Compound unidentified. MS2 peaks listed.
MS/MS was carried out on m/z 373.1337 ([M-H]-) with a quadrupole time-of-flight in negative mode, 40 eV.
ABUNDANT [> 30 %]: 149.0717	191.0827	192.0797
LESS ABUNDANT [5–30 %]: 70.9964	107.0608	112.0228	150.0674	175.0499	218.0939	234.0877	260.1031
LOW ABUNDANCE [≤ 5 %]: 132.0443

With [M-H]- as the ion type, we get M = 373.1337 + 1.0073 = 374.1410.
Of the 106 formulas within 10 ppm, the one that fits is C18H22N4O3S (-0.8 ppm, RDBE 10).
Key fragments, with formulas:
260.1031 C13H14N3O3-, loss of C5H7NS
234.0877 C11H12N3O3-, loss of C7H9NS
218.0939 C11H12N3O2-, loss of C7H9NOS
191.0827 C10H11N2O2-, loss of C8H10N2OS
175.0499 C9H7N2O2-, loss of C9H14N2OS
149.0717 C8H9N2O-, loss of C10H12N2O2S
112.0228 C5H6NS-, loss of C13H15N3O3
Parts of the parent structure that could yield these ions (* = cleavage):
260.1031 *C(C)NC(=O)c1cc(NC(C)=O)cc(NC(C)=O)c1
234.0877 *NC(=O)c1cc(NC(C)=O)cc(NC(C)=O)c1
191.0827 *c1cc(NC(C)=O)cc(NC(C)=O)c1
112.0228 *c1sc(C)nc1C
Spectrum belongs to N-[1-(2,4-dimethyl-1,3-thiazol-5-yl)ethyl]-3,5-diacetamidobenzamide (C18H22N4O3S); structure given as CC(=O)Nc1cc(NC(C)=O)cc(C(=O)NC(C)c2sc(C)nc2C)c1.
